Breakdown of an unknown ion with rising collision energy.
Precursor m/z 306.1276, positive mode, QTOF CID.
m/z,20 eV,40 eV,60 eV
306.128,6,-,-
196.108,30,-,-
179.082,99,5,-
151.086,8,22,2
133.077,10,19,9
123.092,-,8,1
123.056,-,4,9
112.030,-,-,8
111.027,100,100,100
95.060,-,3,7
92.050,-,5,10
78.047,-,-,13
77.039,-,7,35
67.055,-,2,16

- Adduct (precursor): [M+H]+
- Annotate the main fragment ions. 196.108 C9H14N3O2+; 179.082 C9H11N2O2+; 151.086 C8H11N2O+; 133.077 C8H9N2+; 111.027 C6H7S+
- Anyone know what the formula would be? C15H19N3O2S
- Give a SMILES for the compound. CC(NC(=O)c1cn(C)nc1C1CCOC1)c1cccs1
